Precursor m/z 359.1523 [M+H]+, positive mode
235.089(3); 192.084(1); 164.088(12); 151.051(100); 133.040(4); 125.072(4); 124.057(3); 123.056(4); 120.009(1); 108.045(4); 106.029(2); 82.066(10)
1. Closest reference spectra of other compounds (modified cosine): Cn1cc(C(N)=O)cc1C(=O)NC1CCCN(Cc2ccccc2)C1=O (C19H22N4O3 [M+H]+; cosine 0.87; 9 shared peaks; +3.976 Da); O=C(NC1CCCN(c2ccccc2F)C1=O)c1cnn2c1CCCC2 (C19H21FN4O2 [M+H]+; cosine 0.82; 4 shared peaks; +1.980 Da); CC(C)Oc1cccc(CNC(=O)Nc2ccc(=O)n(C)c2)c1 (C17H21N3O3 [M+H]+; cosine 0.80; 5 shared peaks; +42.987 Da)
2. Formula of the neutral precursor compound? C18H19FN4O3
3. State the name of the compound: N2-[1-(2-fluorophenyl)-2-oxopiperidin-3-yl]-1-methyl-1H-pyrrole-2,4-dicarboxamide
4. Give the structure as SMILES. O=C1C(NC(=O)c2cc(C(N)=O)cn2C)CCCN1c1ccccc1F
5. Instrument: Bruker timsTOF Pro 2
6. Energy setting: 40 eV
7. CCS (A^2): 188.3
